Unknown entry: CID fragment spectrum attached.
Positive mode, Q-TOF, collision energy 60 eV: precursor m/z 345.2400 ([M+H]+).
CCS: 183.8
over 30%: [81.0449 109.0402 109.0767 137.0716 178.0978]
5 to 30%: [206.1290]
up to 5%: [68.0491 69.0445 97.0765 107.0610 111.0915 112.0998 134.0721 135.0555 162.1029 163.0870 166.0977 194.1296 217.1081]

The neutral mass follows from [M+H]+ as 345.2400 - 1.0073 = 344.2327 Da.
10 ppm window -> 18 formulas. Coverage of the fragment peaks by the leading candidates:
C18H28N6O +0.8 ppm, 100%
C15H29FN6O2 -2.6 ppm, 81%
C16H33N4O2P -4.0 ppm, 81%
C18H33FN2OS +8.6 ppm, 81%
C15H32N6OS -9.0 ppm, 81%
The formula C18H28N6O best accounts for the observed fragments, at +0.8 ppm and RDBE 8.
Working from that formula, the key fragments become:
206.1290 C11H16N3O+, loss of C7H13N3
178.0978 C9H12N3O+, loss of C9H17N3
137.0716 C7H9N2O+, loss of C11H20N4
112.0998 C6H12N2+, loss of C12H17N4O
109.0767 C6H9N2+, loss of C12H20N4O
109.0402 C5H5N2O+, loss of C13H24N4
81.0449 C4H5N2+, loss of C14H24N4O
Everything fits CCn1ccnc1CN1CCCN(C(=O)c2cc(C)nn2CC)CC1, a C18H28N6O molecule.
